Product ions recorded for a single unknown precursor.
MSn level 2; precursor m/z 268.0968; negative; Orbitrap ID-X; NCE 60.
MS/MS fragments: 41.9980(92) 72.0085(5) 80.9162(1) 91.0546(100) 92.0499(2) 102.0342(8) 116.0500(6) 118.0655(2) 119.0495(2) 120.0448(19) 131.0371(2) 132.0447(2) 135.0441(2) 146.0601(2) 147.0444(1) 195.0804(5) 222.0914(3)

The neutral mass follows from [M-H]- as 268.0968 + 1.0073 = 269.1041 Da.
13 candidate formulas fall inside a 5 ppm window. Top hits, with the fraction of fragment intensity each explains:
C10H16N5O2P -0.3 ppm, 98%
C11H16ClN5O -1.0 ppm, 94%
C9H12FN7O2 +1.6 ppm, 98%
C16H15NO3 -4.2 ppm, 99%
Tied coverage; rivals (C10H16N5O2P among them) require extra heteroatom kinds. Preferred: C16H15NO3, -4.2 ppm, RDBE 10.
Top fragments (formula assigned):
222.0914 C15H12NO-, loss of formic acid (or H2O + CO) (CH2O2)
120.0448 C7H6NO-, loss of C9H8O2
116.0500 C8H6N-, loss of C8H8O3
102.0342 C7H4N-, loss of C9H10O3
91.0546 C7H7-, loss of C9H7NO3
72.0085 C2H2NO2-, loss of C14H12O
41.9980 CNO-, loss of C15H14O2; cyanate
Class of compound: Organic acids and derivatives > Carboxylic acids and derivatives
Occurs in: Penicillium brevicompactum
Hit: N-Benzoyl-l-phenylalanine, C16H15NO3, O=C(NC(Cc1ccccc1)C(=O)O)c1ccccc1
